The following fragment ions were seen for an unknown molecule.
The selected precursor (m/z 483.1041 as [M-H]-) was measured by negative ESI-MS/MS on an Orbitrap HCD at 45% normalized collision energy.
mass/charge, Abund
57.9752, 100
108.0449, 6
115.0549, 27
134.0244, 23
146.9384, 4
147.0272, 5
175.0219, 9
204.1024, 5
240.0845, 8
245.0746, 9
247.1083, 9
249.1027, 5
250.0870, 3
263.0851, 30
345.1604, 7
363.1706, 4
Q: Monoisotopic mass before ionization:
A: 484.1127
Q: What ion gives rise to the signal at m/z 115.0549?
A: C9H7-
Q: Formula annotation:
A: C24H24N2O5S2
Q: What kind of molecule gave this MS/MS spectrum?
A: Benzene and substituted derivatives / Benzoic acids and derivatives
Q: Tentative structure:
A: Cc1ccc(C=C2SC(=S)N(CCCCCC(=O)Nc3ccc(C(=O)O)c(O)c3)C2=O)cc1
